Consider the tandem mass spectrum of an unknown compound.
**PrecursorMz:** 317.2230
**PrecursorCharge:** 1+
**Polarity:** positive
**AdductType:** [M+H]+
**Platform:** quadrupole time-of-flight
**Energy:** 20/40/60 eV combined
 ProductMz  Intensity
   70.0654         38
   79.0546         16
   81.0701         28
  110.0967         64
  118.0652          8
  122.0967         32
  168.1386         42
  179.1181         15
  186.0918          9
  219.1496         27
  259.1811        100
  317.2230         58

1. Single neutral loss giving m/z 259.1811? C3H6O
2. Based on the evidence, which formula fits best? C19H28N2O2
3. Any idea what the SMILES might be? Cc1ccc(NC(=O)CN(C2CC2)C2CCCCC2O)c(C)c1
